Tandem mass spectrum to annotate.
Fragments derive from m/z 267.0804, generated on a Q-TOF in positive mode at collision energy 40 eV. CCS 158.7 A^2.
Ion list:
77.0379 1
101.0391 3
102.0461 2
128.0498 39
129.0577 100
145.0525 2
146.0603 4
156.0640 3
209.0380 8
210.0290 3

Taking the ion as [M+H]+, the neutral mass is 267.0804 - 1.0073 = 266.0731 Da.
Mass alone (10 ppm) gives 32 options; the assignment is C12H14N2O3S, error +2.3 ppm, RDBE 7.
Candidate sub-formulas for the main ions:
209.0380 C9H9N2O2S+, loss of C3H6O
129.0577 C9H7N+, loss of C3H8NO3S
128.0498 C9H6N+, loss of C3H9NO3S
Fragments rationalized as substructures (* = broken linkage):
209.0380 *NS(=O)(=O)c1cccc2ccncc12
129.0577 *c1cccc2ccncc12
128.0498 *c1cccc2ccncc12
Assigned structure CC(O)CNS(=O)(=O)c1cccc2ccncc12; molecular formula C12H14N2O3S.
